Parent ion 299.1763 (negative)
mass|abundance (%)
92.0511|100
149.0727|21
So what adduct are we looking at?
[M-H]-
MONOISOTOPIC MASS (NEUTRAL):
300.1838
Formula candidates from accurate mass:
C18H24N2O2 (-0.7 ppm), C13H24F4N2O (+3.7 ppm), C11H21FN8O (+4.5 ppm), C17H29ClO2 (-6.8 ppm); 18 CHNOPSFCl formulas within 10 ppm
Identify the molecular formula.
C18H24N2O2
Assigned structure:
CNC(=O)c1cccc(NC(=O)C2C(C=C(C)C)C2(C)C)c1
MS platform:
Bruker timsTOF Pro 2
Energy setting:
60 eV
Collision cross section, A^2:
187.7
